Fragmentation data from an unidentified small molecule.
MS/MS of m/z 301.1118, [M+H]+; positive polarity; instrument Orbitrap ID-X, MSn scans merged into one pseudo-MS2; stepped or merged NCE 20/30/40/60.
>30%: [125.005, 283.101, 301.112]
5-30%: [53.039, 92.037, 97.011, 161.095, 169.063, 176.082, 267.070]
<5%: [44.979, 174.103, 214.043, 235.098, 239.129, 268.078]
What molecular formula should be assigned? C15H16N4OS. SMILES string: CC(C)c1nc2c(NC(=O)c3sccc3C)cccn2n1. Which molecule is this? 3-METHYL-N-[2-(PROPAN-2-YL)-[1,2,4]TRIAZOLO[1,5-A]PYRIDIN-8-YL]THIOPHENE-2-CARBOXAMIDE.
